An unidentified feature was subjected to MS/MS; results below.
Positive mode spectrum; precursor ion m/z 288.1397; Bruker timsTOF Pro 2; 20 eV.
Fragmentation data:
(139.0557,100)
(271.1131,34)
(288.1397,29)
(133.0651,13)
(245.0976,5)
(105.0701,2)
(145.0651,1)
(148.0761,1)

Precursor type [M+H]+; M(neutral) = 288.1397 - 1.0073 = 287.1324 Da.
formula_candidates=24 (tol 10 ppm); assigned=C17H18FNO2; error=+0.9 ppm; rdbe=9
Product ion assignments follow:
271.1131 C17H16FO2+, loss of ammonia (H3N)
139.0557 C8H8FO+, loss of C9H11NO
133.0651 C9H9O+, loss of C8H10FNO
Parts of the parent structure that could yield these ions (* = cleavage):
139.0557 *Cc1cccc(OC)c1F
133.0651 *C1COc2ccccc2C1
Answer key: N-[(2-fluoro-3-methoxyphenyl)methyl]-3,4-dihydro-2H-1-benzopyran-3-amine (C17H18FNO2); SMILES COc1cccc(CNC2COc3ccccc3C2)c1F
